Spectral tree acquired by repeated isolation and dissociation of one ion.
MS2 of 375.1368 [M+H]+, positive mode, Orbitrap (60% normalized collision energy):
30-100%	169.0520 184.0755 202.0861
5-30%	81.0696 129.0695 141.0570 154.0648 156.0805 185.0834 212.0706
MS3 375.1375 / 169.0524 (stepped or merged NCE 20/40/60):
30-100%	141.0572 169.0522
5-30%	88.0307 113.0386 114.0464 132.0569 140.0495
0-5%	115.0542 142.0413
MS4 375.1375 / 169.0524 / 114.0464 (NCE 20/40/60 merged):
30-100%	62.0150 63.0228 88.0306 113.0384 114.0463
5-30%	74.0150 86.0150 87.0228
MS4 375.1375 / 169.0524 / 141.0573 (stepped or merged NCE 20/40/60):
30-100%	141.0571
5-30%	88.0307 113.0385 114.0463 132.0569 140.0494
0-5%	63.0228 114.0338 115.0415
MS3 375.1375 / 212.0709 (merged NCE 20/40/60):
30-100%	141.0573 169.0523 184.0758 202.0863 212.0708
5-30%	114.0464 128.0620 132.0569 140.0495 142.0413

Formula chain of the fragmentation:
C19H23N2O4S+, minus C6H13NO2S gives C13H10NO2+
{"formula": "C19H22N2O4S", "smiles": "COc1ccc(-c2cncc(C(=O)NCC3CCS(=O)(=O)CC3)c2)cc1"}
